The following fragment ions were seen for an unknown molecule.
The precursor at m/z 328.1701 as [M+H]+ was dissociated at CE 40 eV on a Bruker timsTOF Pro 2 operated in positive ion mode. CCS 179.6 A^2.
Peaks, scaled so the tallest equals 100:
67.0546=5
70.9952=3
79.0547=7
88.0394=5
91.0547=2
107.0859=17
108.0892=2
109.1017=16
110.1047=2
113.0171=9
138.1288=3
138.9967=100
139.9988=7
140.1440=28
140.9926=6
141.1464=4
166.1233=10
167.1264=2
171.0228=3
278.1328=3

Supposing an [M+H]+ ion, M works out to 328.1701 - 1.0073 = 327.1628 Da.
Mass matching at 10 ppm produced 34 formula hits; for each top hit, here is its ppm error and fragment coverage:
C15H25N3O3S +3.5 ppm, 90%
C14H27ClFNO4 +4.8 ppm, 62%
C13H27FNO5P +5.3 ppm, 73%
C12H27ClFN5S -9.6 ppm, 68%
C15H25N3O3S was retained as the molecular formula: +3.5 ppm, RDBE 5, best fragment agreement.
Peak-by-peak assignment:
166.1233 C10H16NO+, loss of C5H10N2O2S
140.1440 C9H18N+, loss of C6H8N2O3S
138.9967 C5H3N2OS+, loss of C10H23NO2
109.1017 C8H13+, loss of C7H13N3O3S
107.0859 C8H11+, loss of C7H15N3O3S
Q: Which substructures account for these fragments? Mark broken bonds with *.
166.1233 *C(=O)N(C)CC1(*)CCCCCC1
140.1440 *N(C)CC1(*)CCCCCC1
138.9967 *Cc1csc(NC(*)=O)n1
109.1017 *CC1(*)CCCCCC1
The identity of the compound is COCc1csc(NC(=O)N(C)CC2(O)CCCCCC2)n1, formula C15H25N3O3S.
